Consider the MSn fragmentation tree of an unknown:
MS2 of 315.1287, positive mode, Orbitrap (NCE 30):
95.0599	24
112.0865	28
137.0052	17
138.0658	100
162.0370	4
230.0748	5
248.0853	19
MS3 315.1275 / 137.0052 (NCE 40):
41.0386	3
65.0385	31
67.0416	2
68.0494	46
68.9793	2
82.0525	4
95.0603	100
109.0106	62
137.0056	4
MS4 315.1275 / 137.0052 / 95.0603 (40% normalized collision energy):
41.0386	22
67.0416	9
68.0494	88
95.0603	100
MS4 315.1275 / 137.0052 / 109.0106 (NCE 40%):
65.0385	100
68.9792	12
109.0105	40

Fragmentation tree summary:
C16H19N4OS+, minus C9H14N4 gives C7H5OS+, minus CO gives C6H5S+
ADDUCT	[M+H]+
FORMULA	C16H18N4OS
SMILES	O=C(CC(c1ccsc1)n1cccc1)NCCc1cnc[nH]1
